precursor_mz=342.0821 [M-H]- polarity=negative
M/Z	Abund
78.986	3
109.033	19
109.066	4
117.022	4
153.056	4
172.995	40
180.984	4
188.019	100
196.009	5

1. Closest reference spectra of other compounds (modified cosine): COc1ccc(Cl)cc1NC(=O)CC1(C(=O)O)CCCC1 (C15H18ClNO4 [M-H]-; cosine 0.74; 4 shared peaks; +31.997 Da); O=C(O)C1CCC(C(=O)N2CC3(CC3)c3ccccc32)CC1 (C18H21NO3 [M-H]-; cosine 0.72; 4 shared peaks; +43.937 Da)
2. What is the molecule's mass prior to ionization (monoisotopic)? 343.0890
3. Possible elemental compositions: C15H18FNO5S (+1.2 ppm), C13H24Cl2NO3P (+6.7 ppm), C11H19F6NS2 (+8.9 ppm); 80 CHNOPSFCl formulas within 10 ppm
4. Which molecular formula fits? C15H18FNO5S
5. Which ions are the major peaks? 188.019 C7H7FNO2S-, 180.984 C7H3NO3S-, 172.995 C6H4FNO2S-, 117.022 C7H3NO-, 109.066 C7H9O-, 78.986 CH3O2S-
6. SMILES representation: CS(=O)(=O)c1ccc(F)c(NC(=O)CC2(C(=O)O)CCCC2)c1
7. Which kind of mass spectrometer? Bruker timsTOF Pro 2
8. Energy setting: 40 eV
9. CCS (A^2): 179.4
